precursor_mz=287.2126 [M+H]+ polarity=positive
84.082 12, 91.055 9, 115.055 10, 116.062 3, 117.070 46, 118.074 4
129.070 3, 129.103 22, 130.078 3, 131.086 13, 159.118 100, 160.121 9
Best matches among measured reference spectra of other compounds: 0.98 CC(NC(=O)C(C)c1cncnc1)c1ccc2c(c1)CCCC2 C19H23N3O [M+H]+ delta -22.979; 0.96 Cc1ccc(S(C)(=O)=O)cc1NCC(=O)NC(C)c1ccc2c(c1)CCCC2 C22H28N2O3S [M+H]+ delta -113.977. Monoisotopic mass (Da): 286.2045. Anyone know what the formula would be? C18H26N2O. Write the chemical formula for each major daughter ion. 159.118 C12H15+, 129.103 C6H13N2O+, 117.070 C9H9+. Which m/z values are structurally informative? 91.055 = benzyl/tropylium. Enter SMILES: CC(NC1CCCCNC1=O)c1ccc2c(c1)CCCC2. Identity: 3-{[1-(5,6,7,8-tetrahydronaphthalen-2-yl)ethyl]amino}azepan-2-one. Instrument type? Bruker timsTOF Pro 2. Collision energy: stepped 20/40/60 eV. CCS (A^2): 173.0.
